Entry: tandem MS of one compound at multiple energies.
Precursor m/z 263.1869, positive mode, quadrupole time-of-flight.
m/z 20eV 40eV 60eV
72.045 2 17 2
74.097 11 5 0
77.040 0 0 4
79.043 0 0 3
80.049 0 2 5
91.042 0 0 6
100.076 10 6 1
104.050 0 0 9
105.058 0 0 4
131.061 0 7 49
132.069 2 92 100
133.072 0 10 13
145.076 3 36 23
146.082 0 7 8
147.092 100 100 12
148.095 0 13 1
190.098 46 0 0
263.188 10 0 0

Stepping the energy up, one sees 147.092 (C9H11N2+) lose its lead to 132.069 (C8H8N2+).
{"adduct": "[M+H]+", "fragments": "190.098 C10H12N3O+; 147.092 C9H11N2+; 145.076 C9H9N2+; 132.069 C8H8N2+; 131.061 C8H7N2+; 74.097 C4H12N+; 72.045 C3H6NO+", "formula": "C14H22N4O", "smiles": "CCN(CC)C(=O)NC(c1nccc(C)n1)C1CC1", "name": "1-[cyclopropyl(4-methylpyrimidin-2-yl)methyl]-3,3-diethylurea"}
